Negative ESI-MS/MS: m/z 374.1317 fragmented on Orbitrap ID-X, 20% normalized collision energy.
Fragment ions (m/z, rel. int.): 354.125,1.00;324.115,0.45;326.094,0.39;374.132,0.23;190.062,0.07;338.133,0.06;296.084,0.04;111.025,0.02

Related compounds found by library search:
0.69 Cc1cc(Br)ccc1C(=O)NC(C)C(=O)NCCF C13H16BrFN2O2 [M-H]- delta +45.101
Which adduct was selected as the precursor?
[M-H]-
Anyone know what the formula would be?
C19H19F2N3O3
Annotated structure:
c12nc(CNC(=O)C3(c4c(F)cccc4F)CCC3)[nH]c(=O)c1COCC2
